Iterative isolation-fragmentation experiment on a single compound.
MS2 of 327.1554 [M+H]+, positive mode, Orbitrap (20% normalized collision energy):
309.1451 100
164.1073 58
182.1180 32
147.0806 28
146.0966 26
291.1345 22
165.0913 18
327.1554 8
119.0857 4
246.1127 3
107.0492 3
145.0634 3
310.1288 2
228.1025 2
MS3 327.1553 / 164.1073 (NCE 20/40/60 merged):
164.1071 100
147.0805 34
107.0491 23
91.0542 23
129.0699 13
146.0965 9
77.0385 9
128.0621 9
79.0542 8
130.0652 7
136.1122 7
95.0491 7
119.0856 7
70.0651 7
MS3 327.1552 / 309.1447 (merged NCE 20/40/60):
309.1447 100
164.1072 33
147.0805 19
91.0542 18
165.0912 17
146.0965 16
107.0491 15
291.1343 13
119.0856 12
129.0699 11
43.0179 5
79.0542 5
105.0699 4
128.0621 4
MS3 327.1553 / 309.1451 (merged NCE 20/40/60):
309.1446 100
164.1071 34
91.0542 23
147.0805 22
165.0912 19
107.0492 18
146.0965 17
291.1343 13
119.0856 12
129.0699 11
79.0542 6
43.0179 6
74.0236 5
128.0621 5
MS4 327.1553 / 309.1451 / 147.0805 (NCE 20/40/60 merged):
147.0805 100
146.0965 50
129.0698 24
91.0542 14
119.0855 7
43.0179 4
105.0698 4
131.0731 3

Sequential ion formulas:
C15H23N2O6+, minus C5H9NO5 gives C10H14NO+
C15H23N2O6+, minus H2O gives C15H21N2O5+, minus C5H10N2O4 gives C10H11O+
Formula: C15H22N2O6
Smiles: CC(NC(=O)C(N)CC(O)C(=O)O)C(O)C12CC1CC=CC2=O
